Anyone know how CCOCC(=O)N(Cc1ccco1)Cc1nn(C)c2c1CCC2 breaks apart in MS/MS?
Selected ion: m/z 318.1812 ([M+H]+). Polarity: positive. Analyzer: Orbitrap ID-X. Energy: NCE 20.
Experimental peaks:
135.0917:999 81.0334:793 215.1183:213 203.1181:153 318.1819:148 236.1399:67
